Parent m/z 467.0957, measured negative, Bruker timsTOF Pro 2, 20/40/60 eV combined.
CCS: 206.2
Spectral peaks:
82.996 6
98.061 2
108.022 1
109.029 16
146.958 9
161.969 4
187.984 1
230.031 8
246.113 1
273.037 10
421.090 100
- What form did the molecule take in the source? [M+HCOO]-
- Elemental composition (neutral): C19H22N2O5S2
- Deduced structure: O=C(NCC1COc2ccccc2O1)C1CCCN(S(=O)(=O)c2cccs2)C1
- So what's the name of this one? N-[(2,3-dihydro-1,4-benzodioxin-2-yl)methyl]-1-(thiophene-2-sulfonyl)piperidine-3-carboxamide
